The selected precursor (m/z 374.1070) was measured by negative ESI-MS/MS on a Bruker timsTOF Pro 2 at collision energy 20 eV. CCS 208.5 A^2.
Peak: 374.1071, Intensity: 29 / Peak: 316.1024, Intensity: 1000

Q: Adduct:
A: [M-H]-
Q: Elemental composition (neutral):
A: C19H21NO5S
Q: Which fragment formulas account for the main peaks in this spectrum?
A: 316.1024 C17H18NO3S-
Q: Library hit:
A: 2-{2,6-dimethyl-4-[2-(thiophen-3-yl)morpholine-4-carbonyl]phenoxy}acetic acid
Q: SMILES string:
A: Cc1cc(C(=O)N2CCOC(c3ccsc3)C2)cc(C)c1OCC(=O)O
